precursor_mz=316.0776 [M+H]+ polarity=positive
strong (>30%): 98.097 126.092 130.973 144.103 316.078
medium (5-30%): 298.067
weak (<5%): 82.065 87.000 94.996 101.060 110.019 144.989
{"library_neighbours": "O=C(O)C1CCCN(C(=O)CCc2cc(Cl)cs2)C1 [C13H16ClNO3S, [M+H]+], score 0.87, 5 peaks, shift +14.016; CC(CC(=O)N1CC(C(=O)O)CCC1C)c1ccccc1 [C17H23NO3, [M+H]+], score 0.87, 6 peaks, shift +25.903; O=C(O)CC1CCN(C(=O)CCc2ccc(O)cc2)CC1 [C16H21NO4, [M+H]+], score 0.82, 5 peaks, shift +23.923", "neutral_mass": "315.0696", "formula": "C14H18ClNO3S", "rdbe": "6", "smiles": "CC1C(C(=O)O)CCCN1C(=O)CCc1cc(Cl)cs1", "instrument": "Bruker timsTOF Pro 2", "collision_energy": "stepped 20/40/60 eV", "ccs": "162.4"}
